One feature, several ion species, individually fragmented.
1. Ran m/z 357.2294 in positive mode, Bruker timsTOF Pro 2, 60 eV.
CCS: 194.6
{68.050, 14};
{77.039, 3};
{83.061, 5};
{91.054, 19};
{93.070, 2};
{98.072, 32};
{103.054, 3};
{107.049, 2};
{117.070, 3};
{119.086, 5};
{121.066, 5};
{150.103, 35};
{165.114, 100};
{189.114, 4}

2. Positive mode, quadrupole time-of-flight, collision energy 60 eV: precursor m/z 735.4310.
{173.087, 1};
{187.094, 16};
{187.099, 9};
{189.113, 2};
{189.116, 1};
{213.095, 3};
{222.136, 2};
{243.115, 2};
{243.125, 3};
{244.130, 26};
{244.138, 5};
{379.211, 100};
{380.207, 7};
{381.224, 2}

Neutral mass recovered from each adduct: 356.2221 from 357.2294 as [M+H]+; 356.2209 from 735.4310 as [2M+Na]+.
FORMULA: C20H28N4O2
FRAGMENTS: from the [M+H]+ precursor, 165.114 C8H13N4+; 150.103 C8H12N3+; 98.072 C4H8N3+; 91.054 C7H7+; 68.050 C4H6N+
SMILES: CCc1nc2n(n1)CCCC2NC(=O)C(C)Oc1cccc(C(C)C)c1
